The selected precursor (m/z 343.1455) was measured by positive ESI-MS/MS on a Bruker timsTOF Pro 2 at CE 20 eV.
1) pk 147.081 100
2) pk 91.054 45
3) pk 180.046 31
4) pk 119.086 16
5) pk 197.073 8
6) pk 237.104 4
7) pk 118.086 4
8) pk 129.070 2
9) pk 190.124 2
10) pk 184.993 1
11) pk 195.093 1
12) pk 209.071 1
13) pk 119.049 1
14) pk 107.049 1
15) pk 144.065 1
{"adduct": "[M+H]+", "candidate_formulas": "C19H19FN2O3 (+0.7 ppm), C22H18N2O2 (+4.1 ppm), C12H16F2N8O2 (+5.2 ppm), C13H26O8S (+9.9 ppm); 65 CHNOPSFCl formulas within 10 ppm", "formula": "C19H19FN2O3", "fragments": "197.073 C9H10FN2O2+; 180.046 C9H7FNO2+; 119.086 C9H11+; 91.054 C7H7+", "diagnostic_ions": "91.054 = benzyl/tropylium", "groups": "amide; benzene ring; aryl fluoride", "smiles": "C=CCOc1ccccc1CNC(=O)c1cc(NC(C)=O)ccc1F"}
